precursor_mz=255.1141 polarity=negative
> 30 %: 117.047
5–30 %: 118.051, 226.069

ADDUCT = [M-H-H2O]-
CANDIDATE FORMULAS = C15H18N2O3 (+0.7 ppm), C10H19ClN6O (+3.8 ppm), C13H15FN6 (-8.3 ppm); 19 CHNOPSFCl formulas within 10 ppm
FORMULA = C15H18N2O3
FRAGMENTS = 117.047 C7H5N2-
GROUPS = carboxylic acid, amide, nitrile, benzene ring
NAME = 3-[(3-cyanophenyl)carbamoyl]-2,2-diethylpropanoic acid
SMILES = CCC(CC)(CC(=O)Nc1cccc(C#N)c1)C(=O)O
INSTRUMENT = Bruker timsTOF Pro 2
COLLISION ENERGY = 20 eV
CCS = 160.4
